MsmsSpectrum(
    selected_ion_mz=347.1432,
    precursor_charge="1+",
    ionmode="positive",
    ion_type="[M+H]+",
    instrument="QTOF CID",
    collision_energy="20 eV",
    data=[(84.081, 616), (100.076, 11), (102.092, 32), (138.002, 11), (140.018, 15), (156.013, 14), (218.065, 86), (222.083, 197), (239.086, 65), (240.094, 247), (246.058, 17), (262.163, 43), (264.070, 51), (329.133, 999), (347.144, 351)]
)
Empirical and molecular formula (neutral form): C18H22N2O3S
Annotation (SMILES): Cc1ccc(OCc2nc(CC(=O)N(C)C3(CO)CC3)cs2)cc1
